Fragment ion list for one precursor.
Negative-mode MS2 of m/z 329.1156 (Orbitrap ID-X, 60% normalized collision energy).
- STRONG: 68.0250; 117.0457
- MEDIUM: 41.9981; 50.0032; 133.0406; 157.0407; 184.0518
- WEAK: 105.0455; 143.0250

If [M-H]- is correct, the neutral compound is 329.1156 + 1.0073 = 330.1229 Da.
30 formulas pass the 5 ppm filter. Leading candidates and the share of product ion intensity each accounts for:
C18H14N6O -0.1 ppm, 100%
C10H16ClFN10 -1.0 ppm, 96%
C10H18N8O3S +1.9 ppm, 94%
C15H15FN6O2 -3.6 ppm, 100%
C13H14F4N6 +3.8 ppm, 80%
Tied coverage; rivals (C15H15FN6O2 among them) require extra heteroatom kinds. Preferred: C18H14N6O, -0.1 ppm, RDBE 15.
Given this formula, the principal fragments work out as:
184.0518 C10H6N3O-, loss of C8H7N3
157.0407 C9H5N2O-, loss of C9H8N4
68.0250 C2H2N3-, loss of C16H11N3O
50.0032 C3N-, loss of C15H13N5O
41.9981 CNO-, loss of C17H13N5; cyanate
It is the C18H14N6O compound drawn as c1cc(-n2cnnc2)ccc1C(=O)Nc1ccc(-n2ccnc2)cc1.
